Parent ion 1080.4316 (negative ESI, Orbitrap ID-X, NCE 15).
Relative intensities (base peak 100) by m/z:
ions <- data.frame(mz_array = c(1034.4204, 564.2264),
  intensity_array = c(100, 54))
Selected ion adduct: [M+HCOO]-. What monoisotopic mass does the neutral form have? 1035.4331. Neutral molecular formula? C55H66ClN7O9S. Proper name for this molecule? MZP-54. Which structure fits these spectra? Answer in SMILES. CC(=O)N1c2ccc(-c3ccc(C(=O)NCCOCCOCCOCC(=O)NC(C(=O)N4CC(O)CC4C(=O)NCc4ccc(-c5scnc5C)cc4)C(C)(C)C)cc3)cc2C(Nc2ccc(Cl)cc2)CC1C.
